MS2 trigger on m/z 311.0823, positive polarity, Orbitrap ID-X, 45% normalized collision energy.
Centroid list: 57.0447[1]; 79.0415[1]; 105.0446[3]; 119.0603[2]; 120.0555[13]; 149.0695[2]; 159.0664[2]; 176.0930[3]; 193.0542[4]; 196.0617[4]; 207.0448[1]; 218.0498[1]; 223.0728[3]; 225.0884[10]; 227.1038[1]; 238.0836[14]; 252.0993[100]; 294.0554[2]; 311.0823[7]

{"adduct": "[M+H]+", "neutral_mass": "310.0749", "precursor_ion": "C13H11N8S+", "fragments": "193.0542 C8H9N4S+", "formula": "C13H10N8S", "rdbe": "13", "groups": "nitrile, pyridine, pyrimidine", "smiles": "Cn1c(Sc2ncc(C#N)c(N)n2)nnc1-c1ccncc1"}
